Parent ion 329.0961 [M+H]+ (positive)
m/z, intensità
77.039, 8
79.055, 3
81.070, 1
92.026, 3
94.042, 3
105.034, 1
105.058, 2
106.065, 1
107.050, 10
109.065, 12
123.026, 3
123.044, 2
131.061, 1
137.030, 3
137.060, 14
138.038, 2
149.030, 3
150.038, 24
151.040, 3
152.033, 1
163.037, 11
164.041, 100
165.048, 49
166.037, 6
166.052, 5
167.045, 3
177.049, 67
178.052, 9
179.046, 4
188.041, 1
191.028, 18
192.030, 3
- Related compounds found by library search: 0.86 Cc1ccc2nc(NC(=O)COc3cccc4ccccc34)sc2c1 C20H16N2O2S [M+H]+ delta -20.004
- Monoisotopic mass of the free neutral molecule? 328.0882
- Formula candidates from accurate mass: C17H16N2O3S (+2.0 ppm), C14H20ClF3OS (+3.9 ppm), C8H21N6O2PS2 (-5.1 ppm), C15H13FN6S (-5.5 ppm), C10H13FN8O2S (+6.7 ppm); 79 CHNOPSFCl formulas within 10 ppm
- Empirical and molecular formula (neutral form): C17H16N2O3S
- Index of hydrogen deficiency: 11
- Candidate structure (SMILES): COc1ccc(OCC(=O)Nc2nc3ccc(C)cc3s2)cc1
- Name: 2-(4-methoxyphenoxy)-N-(6-methyl-1,3-benzothiazol-2-yl)acetamide
- Instrument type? Bruker timsTOF Pro 2
- Collision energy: 40 eV
- CCS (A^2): 181.4
